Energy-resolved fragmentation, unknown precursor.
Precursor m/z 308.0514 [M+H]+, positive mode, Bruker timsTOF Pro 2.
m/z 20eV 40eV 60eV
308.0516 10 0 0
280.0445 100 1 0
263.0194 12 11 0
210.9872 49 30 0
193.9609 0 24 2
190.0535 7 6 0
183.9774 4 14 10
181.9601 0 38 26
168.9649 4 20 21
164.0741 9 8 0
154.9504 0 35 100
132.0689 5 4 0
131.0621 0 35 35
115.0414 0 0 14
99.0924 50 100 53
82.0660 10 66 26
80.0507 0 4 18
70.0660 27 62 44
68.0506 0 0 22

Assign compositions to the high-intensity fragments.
154.9504 C6H4Br+; 82.0660 C5H8N+; 70.0660 C4H8N+; 68.0506 C4H6N+
What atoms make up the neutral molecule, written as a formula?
C12H14BrN5
Structure, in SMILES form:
Brc1ccc(-c2nnn(CC3CCNC3)n2)cc1
